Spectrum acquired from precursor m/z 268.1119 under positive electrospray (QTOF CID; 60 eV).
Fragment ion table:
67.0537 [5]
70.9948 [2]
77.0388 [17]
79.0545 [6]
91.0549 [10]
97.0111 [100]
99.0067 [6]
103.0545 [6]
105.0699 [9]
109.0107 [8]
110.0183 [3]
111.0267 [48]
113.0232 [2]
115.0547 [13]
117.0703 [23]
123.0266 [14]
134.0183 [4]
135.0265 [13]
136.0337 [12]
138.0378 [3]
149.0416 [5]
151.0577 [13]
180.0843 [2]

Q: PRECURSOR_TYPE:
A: [M+H]+
Q: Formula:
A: C12H17N3O2S
Q: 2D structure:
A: c1cc(C2CC(C)N(CC(=O)NC(N)=O)C2)cs1
